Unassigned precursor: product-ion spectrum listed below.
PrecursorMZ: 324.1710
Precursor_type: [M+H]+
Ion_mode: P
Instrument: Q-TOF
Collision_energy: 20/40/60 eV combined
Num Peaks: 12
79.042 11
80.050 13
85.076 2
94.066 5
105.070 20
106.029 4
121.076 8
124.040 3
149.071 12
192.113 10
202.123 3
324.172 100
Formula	C19H21N3O2
Groups	amide, benzene ring, pyridine, piperazine
Name	2-(2-methylphenyl)-1-[4-(pyridine-4-carbonyl)piperazin-1-yl]ethan-1-one
Smiles	c1cccc(CC(=O)N2CCN(C(=O)c3ccncc3)CC2)c1C
